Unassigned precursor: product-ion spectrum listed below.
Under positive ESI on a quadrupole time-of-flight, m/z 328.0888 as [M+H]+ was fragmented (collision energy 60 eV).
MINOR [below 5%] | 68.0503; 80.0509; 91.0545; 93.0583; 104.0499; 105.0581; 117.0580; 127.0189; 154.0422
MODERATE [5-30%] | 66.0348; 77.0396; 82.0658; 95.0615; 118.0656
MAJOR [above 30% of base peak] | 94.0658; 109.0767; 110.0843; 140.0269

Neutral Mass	327.0808
Formula	C14H18ClN3O2S
Groups	aniline nitrogen; sulfonamide; benzene ring; pyrazole; aryl chloride
Smiles	n1c(C)c(S(=O)(=O)N(CC)c2ccccc2Cl)c(C)n1C
Name	N-(2-chlorophenyl)-N-ethyl-1,3,5-trimethyl-1H-pyrazole-4-sulfonamide
